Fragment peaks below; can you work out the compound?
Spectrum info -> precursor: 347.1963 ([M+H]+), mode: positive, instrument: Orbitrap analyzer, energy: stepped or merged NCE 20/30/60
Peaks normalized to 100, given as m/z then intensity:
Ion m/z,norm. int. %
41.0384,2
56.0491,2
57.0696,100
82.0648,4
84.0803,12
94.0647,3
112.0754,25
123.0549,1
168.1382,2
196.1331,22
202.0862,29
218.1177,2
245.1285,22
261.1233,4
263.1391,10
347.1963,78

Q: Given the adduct [M+H]+, what is the neutral mass? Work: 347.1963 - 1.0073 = 346.1890 Da.
Q: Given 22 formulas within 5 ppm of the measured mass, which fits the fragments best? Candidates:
C9H24F2N8O4 +0.5 ppm, 81%
C19H26N2O4 -0.7 ppm, 94%
C10H28FN6O4P -1.0 ppm, 81%
C13H27N6O3P +2.3 ppm, 81%
C12H23FN8O3 +3.8 ppm, 83%
On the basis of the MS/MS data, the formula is C19H26N2O4 (-0.7 ppm; 8 rings and double bonds).
Main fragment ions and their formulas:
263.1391 C14H19N2O3+, loss of C5H8O
261.1233 C14H17N2O3+, loss of C5H10O
245.1285 C14H17N2O2+, loss of C5H10O2
202.0862 C12H12NO2+, loss of C7H15NO2
196.1331 C11H18NO2+, loss of C8H9NO2
112.0754 C6H10NO+, loss of C13H17NO3
84.0803 C5H10N+, loss of C14H17NO4; tetrahydropyridinium (piperidine type)
82.0648 C5H8N+, loss of C14H19NO4
57.0696 C4H9+, loss of C15H18N2O4; butyl cation
Observed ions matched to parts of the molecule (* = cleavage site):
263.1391 *N1CCC(C(=O)Nc2ccc3c(c2)OCCO3)CC1
261.1233 *N1CCC(C(=O)Nc2ccc3c(c2)OCCO3)CC1
196.1331 *C(=O)C1CCN(C(=O)C(C)(C)C)CC1
84.0803 *C1CCN(*)CC1
Hit: N-(2,3-dihydro-1,4-benzodioxin-6-yl)-1-(2,2-dimethylpropanoyl)piperidine-4-carboxamide, C19H26N2O4, CC(C)(C)C(=O)N1CCC(C(=O)Nc2ccc3c(c2)OCCO3)CC1
Caveat: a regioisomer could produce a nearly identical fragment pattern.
